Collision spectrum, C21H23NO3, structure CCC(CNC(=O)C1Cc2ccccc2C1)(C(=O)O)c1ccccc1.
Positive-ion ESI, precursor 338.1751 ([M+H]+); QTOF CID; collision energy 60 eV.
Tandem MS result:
strong (>30%): 117.0704 [C9H9+] 115.0547 [C9H7+] 91.0548 [C7H7+]
medium (5-30%): 148.1122 [C10H14N+] 131.0860 [C10H11+]
weak (<5%): 119.0731 [C8H9N+] 106.0658
CCS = 176.0
